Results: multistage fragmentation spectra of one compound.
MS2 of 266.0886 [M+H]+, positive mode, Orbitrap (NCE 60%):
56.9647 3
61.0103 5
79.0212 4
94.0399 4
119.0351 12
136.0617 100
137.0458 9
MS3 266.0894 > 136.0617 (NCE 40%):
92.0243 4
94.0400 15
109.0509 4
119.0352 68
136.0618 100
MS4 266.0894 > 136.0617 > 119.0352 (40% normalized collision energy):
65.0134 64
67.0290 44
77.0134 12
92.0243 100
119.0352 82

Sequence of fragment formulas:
C10H12N5O4+ -(C5H6O4)-> C5H6N5+ -(H3N)-> C5H3N4+
1. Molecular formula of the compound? C10H11N5O4
2. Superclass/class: Purines and purine derivatives
3. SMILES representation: Nc1ncnc2c1ncn2C(C=O)OC(C=O)CO
4. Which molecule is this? Adenosine dialdehyde
